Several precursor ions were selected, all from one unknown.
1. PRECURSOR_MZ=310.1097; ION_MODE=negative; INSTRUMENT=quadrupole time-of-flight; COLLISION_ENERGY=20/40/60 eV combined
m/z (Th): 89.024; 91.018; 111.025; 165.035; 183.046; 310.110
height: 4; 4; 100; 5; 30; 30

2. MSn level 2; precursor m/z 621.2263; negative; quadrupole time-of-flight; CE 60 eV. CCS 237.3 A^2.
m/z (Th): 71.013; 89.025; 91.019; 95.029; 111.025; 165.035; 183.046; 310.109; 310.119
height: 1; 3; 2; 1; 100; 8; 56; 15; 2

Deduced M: 311.1170 from 310.1097 as [M-H]-, 311.1168 from 621.2263 as [2M-H]-.
Q: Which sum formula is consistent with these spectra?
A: C15H18FNO5
Q: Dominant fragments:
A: from the [2M-H]- precursor, 165.035 C9H6FO2-, 111.025 C6H4FO-, 89.025 C3H5O3-
Q: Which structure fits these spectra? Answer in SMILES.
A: CC(Oc1cccc(F)c1)C(=O)N1CCOC(CC(=O)O)C1
